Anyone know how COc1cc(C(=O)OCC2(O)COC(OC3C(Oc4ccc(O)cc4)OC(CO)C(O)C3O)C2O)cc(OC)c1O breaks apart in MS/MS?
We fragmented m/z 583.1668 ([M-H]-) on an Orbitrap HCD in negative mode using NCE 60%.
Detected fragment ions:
large (above 30% of base peak): 121.0294 [C7H5O2-] 153.0557 [C8H9O3-]
medium (5-30%): 89.0029 [C6HO-] 93.0344 [C6H5O-] 106.0058 [C6H2O2-] 123.0450 [C7H7O2-] 137.0244 [C7H5O3-] 138.0322 [C7H6O3-] 182.0222 [C8H6O5-] 197.0452 [C9H9O5-]
small (below 5%): 71.0136 [C3H3O2-] 78.0108 [C5H2O-] 85.0293 [C4H5O2-] 91.0186 [C6H3O-] 108.0215 [C6H4O2-] 109.0292 [C6H5O2-] 123.0087 [C6H3O3-] 166.9988
